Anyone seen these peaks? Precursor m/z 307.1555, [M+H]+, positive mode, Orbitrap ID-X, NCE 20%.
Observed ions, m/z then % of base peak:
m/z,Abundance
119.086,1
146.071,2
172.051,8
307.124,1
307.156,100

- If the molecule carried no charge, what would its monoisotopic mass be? 306.1481
- Empirical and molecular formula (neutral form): C18H18N4O
- Which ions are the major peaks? 172.051 C9H6N3O+
- Number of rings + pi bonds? 12
- Deduced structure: Cc1cc(C)c(NC(=O)c2ccc(-n3cccn3)nc2)c(C)c1
